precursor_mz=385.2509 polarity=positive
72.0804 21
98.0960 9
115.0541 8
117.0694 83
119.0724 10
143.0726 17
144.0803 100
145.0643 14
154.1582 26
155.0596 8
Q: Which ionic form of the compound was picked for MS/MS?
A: [M+H]+
Q: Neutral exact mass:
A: 384.2447
Q: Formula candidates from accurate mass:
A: C17H34F2N2O5 (+0.1 ppm), C21H29FN6 (-0.4 ppm), C15H37ClN6OS (-0.5 ppm), C20H36N2O3S (-2.7 ppm), C18H35F3N2OS (+3.7 ppm); 23 CHNOPSFCl formulas within 5 ppm
Q: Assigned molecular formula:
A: C20H36N2O3S
Q: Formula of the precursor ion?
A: C20H37N2O3S+
Q: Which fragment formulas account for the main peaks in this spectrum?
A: 154.1582 C10H20N+; 144.0803 C10H10N+; 117.0694 C9H9+
Q: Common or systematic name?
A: Ibutilide
Q: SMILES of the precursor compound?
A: CCCCCCCN(CC)CCCC(O)c1ccc(NS(C)(=O)=O)cc1
Q: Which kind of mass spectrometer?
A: Orbitrap ID-X
Q: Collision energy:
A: 60% (normalized)
